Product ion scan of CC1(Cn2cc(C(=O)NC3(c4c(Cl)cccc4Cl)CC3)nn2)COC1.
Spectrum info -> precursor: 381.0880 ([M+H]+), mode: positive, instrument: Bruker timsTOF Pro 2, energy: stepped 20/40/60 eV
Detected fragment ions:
- minor [up to 5%]: 85.0653 [C5H9O+], 158.9771 [C7H5Cl2+], 214.0195, 254.0137, 281.0257
- intermediate [5 to 30%]: 269.0246, 297.0316 [C12H11Cl2N4O+], 298.0403, 353.0815
- dominant [over 30%]: 115.0548 [C9H7+], 149.0159 [C9H6Cl+], 150.0235 [C9H7Cl+], 184.9925 [C9H7Cl2+], 202.0186 [C9H10Cl2N+], 381.0883 [C17H19Cl2N4O2+]
Ion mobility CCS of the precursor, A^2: 272.6
